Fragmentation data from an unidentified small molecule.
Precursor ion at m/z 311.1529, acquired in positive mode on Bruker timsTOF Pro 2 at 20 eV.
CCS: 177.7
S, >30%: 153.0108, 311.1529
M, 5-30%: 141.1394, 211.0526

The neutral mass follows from [M+H]+ as 311.1529 - 1.0073 = 310.1456 Da.
30 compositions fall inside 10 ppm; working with C16H23ClN2O2 (+2.6 ppm; RDBE 6).
Fragment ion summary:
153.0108 C8H6ClO+, loss of C8H18N2O
141.1394 C8H17N2+, loss of C8H7ClO2
Pretty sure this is 1-[4-(4-chloro-2-methylbenzoyl)-3-methylpiperazin-1-yl]propan-2-ol, C16H23ClN2O2, SMILES Cc1cc(Cl)ccc1C(=O)N1CCN(CC(C)O)CC1C.
